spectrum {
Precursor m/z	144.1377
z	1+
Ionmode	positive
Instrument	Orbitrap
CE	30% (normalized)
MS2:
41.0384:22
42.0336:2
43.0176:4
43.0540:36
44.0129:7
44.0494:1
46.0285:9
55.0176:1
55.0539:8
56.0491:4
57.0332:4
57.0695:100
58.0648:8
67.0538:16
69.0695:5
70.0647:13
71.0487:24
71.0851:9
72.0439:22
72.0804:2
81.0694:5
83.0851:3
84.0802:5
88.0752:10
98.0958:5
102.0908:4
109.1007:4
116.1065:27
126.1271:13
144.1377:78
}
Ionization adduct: [M+H]+
Top-ranked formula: C8H17NO
Annotated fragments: 116.1065 C6H14NO+, 57.0695 C4H9+, 43.0540 C3H7+
Are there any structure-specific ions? 57.0695 = butyl cation
Based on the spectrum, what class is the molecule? Organic acids and derivatives > Carboximidic acids and derivatives > Carboximidic acids
Compound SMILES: CCCC(CCC)C(N)=O
Any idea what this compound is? Valpromide
